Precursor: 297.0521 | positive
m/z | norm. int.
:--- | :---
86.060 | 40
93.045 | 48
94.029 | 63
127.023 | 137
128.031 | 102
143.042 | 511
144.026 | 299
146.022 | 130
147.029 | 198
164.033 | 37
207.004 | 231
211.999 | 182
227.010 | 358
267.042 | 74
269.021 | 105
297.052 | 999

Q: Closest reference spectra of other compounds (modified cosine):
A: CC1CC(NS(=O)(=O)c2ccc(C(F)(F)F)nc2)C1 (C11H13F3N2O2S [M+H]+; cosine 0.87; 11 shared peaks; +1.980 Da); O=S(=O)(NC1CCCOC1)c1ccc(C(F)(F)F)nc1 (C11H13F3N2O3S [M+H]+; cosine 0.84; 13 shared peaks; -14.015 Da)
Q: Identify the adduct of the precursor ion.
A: [M+H]+
Q: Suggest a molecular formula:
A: C10H11F3N2O3S
Q: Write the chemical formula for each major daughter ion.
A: 269.021 C8H8F3N2O3S+; 227.010 C6H6F3N2O2S+; 211.999 C6H5F3NO2S+; 146.022 C6H3F3N+; 128.031 C6H4F2N+
Q: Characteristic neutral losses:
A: C2H4 (ethylene) to 269.021
Q: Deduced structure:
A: O=S(=O)(NC1CCOC1)c1ccc(C(F)(F)F)nc1
Q: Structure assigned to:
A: N-(oxolan-3-yl)-6-(trifluoromethyl)pyridine-3-sulfonamide
Q: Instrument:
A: Bruker timsTOF Pro 2
Q: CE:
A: stepped 20/40/60 eV
Q: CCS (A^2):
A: 157.8
